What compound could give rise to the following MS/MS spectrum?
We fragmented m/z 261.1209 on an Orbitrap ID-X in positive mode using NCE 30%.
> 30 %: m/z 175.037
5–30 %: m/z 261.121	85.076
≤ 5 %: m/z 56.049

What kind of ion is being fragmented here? [M+H]+. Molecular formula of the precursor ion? C12H16F3N2O+. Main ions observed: 175.037 C8H6F3O+, 85.076 C4H9N2+. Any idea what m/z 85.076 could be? C4H9N2+. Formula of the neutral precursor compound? C12H15F3N2O. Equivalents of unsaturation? 5. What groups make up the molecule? secondary amine; tertiary amine; benzene ring; piperazine; trifluoromethyl. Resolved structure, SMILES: C1CNCCN1Cc1ccc(OC(F)(F)F)cc1.
